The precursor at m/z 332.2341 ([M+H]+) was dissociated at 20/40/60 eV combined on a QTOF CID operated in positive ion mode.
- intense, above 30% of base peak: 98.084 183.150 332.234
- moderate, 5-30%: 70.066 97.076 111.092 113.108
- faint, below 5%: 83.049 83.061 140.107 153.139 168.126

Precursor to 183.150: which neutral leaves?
C9H11NO
What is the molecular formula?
C19H29N3O2
Calculate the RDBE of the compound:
7
Which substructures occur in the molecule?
amide; tertiary amine; benzene ring; piperazine
Candidate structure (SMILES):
Cc1ccc(NC(=O)CN2CCN(CC3CCOC3)CC2)c(C)c1
